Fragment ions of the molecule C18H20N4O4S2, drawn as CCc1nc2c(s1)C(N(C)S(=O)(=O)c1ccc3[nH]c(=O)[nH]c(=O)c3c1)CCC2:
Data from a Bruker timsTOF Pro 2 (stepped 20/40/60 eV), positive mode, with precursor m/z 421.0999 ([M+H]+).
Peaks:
(112.0230, 2)
(140.0532, 3)
(141.0607, 2)
(152.0500, 6)
(153.0486, 14)
(163.1236, 3)
(166.0685, 23)
(167.0694, 42)
(168.0720, 27)
(181.0798, 41)
(195.0956, 6)
(196.1030, 10)
(421.1011, 100)
